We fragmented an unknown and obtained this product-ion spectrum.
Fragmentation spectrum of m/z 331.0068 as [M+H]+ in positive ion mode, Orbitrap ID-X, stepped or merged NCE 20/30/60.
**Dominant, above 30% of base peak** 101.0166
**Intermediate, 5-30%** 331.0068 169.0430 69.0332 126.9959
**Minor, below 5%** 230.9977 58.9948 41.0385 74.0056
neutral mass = 329.9997
formula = C13H12Cl2N2O2S
smiles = O=C(CCCOc1ccc(Cl)cc1Cl)Nc1nccs1
